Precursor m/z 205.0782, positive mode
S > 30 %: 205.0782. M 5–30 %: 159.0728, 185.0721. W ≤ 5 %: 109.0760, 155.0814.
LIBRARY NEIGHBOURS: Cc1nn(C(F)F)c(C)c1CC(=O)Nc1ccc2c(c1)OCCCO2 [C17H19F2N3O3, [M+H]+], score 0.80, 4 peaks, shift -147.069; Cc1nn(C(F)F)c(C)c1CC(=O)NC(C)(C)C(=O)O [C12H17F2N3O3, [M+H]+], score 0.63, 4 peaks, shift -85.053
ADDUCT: [M+H]+
NEUTRAL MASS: 204.0710
CANDIDATE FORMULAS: C8H10F2N2O2 (-0.5 ppm), C9H14FO2P (-3.0 ppm), C10H14ClFO (-3.9 ppm); 4 CHNOPSFCl formulas within 5 ppm
FORMULA: C8H10F2N2O2
FRAGMENTS: 185.0721 C8H10FN2O2+, 159.0728 C7H9F2N2+
SMILES: Cc1nn(C(F)F)c(C)c1CC(=O)O
INSTRUMENT: Orbitrap ID-X
COLLISION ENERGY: NCE 20
